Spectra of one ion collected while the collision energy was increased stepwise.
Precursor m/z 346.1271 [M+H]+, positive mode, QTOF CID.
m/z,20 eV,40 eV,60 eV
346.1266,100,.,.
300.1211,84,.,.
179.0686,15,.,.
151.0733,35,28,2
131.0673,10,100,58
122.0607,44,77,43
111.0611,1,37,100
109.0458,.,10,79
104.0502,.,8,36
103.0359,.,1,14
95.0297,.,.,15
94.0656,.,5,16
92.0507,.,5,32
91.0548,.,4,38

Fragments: 300.1211 C15H17F3NO2+; 179.0686 C8H10F3O+; 151.0733 C7H10F3+; 131.0673 C7H9F2+; 103.0359 C5H5F2+; 94.0656 C6H8N+
Formula: C16H18F3NO4
Smiles: N(C(=O)C1CCCCC1C(F)(F)F)c1cccc(OCC(=O)O)c1
